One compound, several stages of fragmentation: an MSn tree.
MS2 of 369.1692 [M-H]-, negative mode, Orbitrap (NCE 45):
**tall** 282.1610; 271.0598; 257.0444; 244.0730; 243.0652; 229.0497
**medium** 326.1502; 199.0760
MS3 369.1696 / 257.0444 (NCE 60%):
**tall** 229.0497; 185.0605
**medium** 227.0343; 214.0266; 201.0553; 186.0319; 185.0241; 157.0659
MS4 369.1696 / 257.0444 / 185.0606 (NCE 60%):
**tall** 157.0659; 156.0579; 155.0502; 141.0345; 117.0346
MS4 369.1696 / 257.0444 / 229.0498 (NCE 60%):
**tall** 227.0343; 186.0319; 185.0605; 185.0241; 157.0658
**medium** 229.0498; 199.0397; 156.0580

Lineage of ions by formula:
C22H25O5-, minus C8H16 gives C14H9O5-, minus C2O3 gives C12H9O2-
C22H25O5-, minus C8H16 gives C14H9O5-, minus CO gives C13H9O4-
{"formula": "C22H26O5", "class": "Naphthofurans", "smiles": "COC1=C(C)C(=O)c2c(cc(O)c3c2OC(C)C3(C)CCC=C(C)C)C1=O", "name": "Furaquinocin C"}
